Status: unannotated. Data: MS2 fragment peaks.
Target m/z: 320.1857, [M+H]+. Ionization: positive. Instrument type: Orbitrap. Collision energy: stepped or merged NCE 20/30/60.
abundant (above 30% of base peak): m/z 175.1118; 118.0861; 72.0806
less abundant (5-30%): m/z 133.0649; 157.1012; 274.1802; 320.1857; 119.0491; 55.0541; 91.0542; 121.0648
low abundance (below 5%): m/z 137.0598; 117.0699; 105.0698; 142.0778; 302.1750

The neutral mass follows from [M+H]+ as 320.1857 - 1.0073 = 319.1784 Da.
The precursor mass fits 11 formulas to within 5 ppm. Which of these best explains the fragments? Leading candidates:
C18H25NO4 +0.2 ppm, 100%
C11H25N7O2S -1.9 ppm, 45%
C12H26N5O3P +3.4 ppm, 45%
In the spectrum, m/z 175.1118 is attributed to C12H15O+ from C18H25NO4, which C11H25N7O2S cannot reproduce.
Consensus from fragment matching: C18H25NO4 (+0.2 ppm error, RDBE 7).
So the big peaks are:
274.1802 C17H24NO2+, loss of formic acid (or H2O + CO) (CH2O2)
175.1118 C12H15O+, loss of C6H11NO3
157.1012 C12H13+, loss of C6H13NO4
133.0649 C9H9O+, loss of C9H17NO3
119.0491 C8H7O+, loss of C10H19NO3
118.0861 C5H12NO2+, loss of C13H14O2
72.0806 C4H10N+, loss of C14H16O4; valine immonium
Observed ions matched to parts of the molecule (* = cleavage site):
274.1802 *C(NC(=O)Cc1ccc2c(c1)CCC(C)(C)O2)C(C)C
175.1118 *Cc1ccc2c(c1)CCC(C)(C)O2
118.0861 *NC(C(=O)O)C(C)C
72.0806 *NC(*)C(C)C
Identify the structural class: Organic acids and derivatives > Carboxylic acids and derivatives
The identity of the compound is CC(C)C(NC(=O)Cc1ccc2c(c1)CCC(C)(C)O2)C(=O)O, formula C18H25NO4.
